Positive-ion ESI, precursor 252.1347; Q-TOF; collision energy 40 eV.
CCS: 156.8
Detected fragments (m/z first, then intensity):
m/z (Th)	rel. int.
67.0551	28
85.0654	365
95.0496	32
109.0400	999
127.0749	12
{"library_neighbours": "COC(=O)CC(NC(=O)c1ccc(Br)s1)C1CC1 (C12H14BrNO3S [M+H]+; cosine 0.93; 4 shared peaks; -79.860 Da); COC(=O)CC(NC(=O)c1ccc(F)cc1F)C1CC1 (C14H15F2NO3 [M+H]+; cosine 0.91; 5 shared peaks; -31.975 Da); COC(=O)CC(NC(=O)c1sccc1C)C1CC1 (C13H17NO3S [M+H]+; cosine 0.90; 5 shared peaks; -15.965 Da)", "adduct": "[M+H]+", "formula": "C12H17N3O3", "fragments": "109.0400 C5H5N2O+; 95.0496 C6H7O+; 85.0654 C5H9O+", "rdbe": "6", "smiles": "COC(=O)CC(NC(=O)c1cc(C)n[nH]1)C1CC1"}
